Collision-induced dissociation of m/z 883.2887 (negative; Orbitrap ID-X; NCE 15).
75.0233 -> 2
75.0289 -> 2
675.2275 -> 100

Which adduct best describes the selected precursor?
[M+HCOO]-
Give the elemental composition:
C39H50O20
Pathway/superclass/class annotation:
Shikimates and Phenylpropanoids / Flavonoids / Flavonols
Give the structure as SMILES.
c1(OC2OC(CO)C(O)C(O)C2O)cc(O)c2c(=O)c(OC3OC(C)C(O)C(O)C3OC3OC(CO)C(O)C(O)C3O)c(-c3ccc(OC)cc3)oc2c1CC=C(C)C
Substance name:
Epimedin A
